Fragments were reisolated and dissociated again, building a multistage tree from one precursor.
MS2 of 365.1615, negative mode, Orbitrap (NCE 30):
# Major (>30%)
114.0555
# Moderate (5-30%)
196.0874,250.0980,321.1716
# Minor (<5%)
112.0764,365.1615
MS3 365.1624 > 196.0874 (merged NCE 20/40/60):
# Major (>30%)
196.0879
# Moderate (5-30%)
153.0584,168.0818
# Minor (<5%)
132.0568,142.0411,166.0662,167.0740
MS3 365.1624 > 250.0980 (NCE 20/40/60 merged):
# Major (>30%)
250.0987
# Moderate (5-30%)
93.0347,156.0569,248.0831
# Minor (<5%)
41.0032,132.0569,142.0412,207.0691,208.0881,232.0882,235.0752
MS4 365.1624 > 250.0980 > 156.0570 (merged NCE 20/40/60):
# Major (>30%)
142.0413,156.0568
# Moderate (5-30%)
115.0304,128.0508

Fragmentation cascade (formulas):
C20H21N4O3- -(C8H11NO3)-> C12H10N3-
C20H21N4O3- -(C5H9NO2)-> C15H12N3O-
{"adduct": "[M-H]-", "formula": "C20H22N4O3", "smiles": "Cc1nc2c3ccccc3nn2c(C)c1CCC(=O)N1CCCC1C(=O)O"}
